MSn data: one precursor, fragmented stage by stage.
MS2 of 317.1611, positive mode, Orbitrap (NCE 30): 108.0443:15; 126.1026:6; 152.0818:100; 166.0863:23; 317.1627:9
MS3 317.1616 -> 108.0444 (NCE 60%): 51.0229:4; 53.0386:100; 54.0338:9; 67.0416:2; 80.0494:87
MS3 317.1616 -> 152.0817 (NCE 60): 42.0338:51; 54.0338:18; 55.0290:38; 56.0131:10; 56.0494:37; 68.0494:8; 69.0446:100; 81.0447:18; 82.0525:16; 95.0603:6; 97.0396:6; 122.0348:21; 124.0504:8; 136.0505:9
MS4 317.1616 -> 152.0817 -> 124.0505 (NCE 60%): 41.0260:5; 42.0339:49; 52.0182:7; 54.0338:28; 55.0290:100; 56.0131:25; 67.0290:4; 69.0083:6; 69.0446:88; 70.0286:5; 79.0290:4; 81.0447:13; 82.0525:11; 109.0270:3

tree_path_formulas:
C16H21N4O3+ -(C10H15N3O2)-> C6H6NO+
C16H21N4O3+ -(C9H11NO2)-> C7H10N3O+ -(C2H4)-> C5H6N3O+
adduct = [M+H]+
formula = C16H20N4O3
smiles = CCc1nn(C)cc1NC(=O)Nc1ccc2c(c1)OC(C)(C)O2
